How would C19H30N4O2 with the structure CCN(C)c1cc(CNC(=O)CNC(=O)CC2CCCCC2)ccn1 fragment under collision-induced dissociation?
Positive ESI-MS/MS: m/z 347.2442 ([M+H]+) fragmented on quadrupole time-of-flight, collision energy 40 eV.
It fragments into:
223.156(1.00), 166.135(0.42), 149.108(0.23), 97.102(0.14), 206.130(0.10), 125.097(0.08), 164.119(0.04), 178.134(0.04), 165.127(0.04), 205.145(0.03)
